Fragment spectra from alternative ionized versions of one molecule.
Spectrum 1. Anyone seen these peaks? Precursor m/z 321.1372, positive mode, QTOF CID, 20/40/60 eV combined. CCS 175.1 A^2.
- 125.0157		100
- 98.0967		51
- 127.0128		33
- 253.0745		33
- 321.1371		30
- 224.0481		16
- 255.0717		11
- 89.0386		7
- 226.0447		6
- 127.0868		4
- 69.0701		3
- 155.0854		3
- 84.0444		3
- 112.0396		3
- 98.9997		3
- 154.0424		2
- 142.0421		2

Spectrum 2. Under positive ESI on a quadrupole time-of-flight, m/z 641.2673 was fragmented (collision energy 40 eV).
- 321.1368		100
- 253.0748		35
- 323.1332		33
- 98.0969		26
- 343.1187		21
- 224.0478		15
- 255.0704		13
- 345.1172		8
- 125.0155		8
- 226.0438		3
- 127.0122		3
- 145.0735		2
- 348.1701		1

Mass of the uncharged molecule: 320.1299 from 321.1372 as [M+H]+, 320.1300 from 641.2673 as [2M+H]+.
1. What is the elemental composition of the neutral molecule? C17H21ClN2O2
2. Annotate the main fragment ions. from the [M+H]+ precursor, 253.0745 C12H14ClN2O2+, 224.0481 C11H11ClNO2+, 125.0157 C7H6Cl+, 98.0967 C6H12N+, 89.0386 C7H5+
3. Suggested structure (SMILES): O=C(NCc1ccccc1Cl)C1CC(=O)N(C2CCCC2)C1
4. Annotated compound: N-[(2-chlorophenyl)methyl]-1-cyclopentyl-5-oxopyrrolidine-3-carboxamide
